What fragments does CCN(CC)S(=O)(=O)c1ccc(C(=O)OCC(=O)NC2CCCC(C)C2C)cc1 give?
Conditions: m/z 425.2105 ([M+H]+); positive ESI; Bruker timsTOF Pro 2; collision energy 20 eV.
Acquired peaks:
major (over 30%): 240.070 [C11H14NO3S+]. moderate (5 to 30%): 111.117 [C8H15+],242.067,298.075 [C13H16NO5S+],315.101,425.211 [C21H33N2O5S+]. minor (up to 5%): 128.144 [C8H18N+].
Ion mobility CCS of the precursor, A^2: 217.3
